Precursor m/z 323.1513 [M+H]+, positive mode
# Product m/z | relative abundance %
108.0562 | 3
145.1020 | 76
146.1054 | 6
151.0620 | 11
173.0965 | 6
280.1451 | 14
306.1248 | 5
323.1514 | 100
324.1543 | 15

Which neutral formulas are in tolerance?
C16H23N2O3P (-1.9 ppm), C18H18N4O2 (+3.3 ppm), C14H23FO7 (+3.9 ppm); 37 CHNOPSFCl formulas within 10 ppm
So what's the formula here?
C18H18N4O2
Main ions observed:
306.1248 C18H16N3O2+; 280.1451 C17H18N3O+; 151.0620 C6H7N4O+; 145.1020 C11H13+
DBE:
12
Elucidated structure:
C1Cc2ccccc2CCC1c1nc(-c2cc(C(N)=O)c[nH]2)no1
Which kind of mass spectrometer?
Bruker timsTOF Pro 2
CE:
20 eV
CCS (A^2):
192.1
